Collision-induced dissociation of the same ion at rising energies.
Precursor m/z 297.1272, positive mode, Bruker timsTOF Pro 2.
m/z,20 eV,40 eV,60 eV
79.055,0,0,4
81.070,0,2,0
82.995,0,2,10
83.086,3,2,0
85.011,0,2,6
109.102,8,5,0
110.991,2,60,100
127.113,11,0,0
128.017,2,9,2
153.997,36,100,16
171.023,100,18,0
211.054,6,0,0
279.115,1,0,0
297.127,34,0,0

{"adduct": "[M+H]+", "fragments": "153.997 C6H4NO2S+, 127.113 C8H15O+, 110.991 C5H3OS+", "formula": "C14H20N2O3S", "smiles": "CCC(NC(=O)c1ccc(C(N)=O)s1)C1CCOCC1"}
